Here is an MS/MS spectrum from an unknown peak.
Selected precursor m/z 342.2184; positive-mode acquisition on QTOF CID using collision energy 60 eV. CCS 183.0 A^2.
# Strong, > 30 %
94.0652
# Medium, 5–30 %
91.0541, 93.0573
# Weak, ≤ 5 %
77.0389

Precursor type [M+H]+; M(neutral) = 342.2184 - 1.0073 = 341.2111 Da.
29 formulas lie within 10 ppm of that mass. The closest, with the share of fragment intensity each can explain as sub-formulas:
C13H27N9S +0.3 ppm, 100%
C20H27N3O2 +2.3 ppm, 100%
C15H28ClN7 +4.8 ppm, 100%
C15H25F2N7 -8.3 ppm, 100%
C25H27N -9.5 ppm, 100%
Both C20H27N3O2 and C25H27N annotate the same product ions, yet the formula is C20H27N3O2 (+2.3 ppm, RDBE 9).
Given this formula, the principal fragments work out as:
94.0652 C6H8N+, loss of C14H20N2O2
93.0573 C6H7N+, loss of C14H21N2O2
91.0541 C7H7+, loss of C13H21N3O2; benzyl/tropylium
Each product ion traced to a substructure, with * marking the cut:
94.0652 *Cc1cccn1C
93.0573 *Cc1cccn1C
91.0541 *Cc1ccccc1
All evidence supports C20H27N3O2 with the connectivity Cn1cccc1CNC(=O)CC1(O)CCCN(Cc2ccccc2)C1.
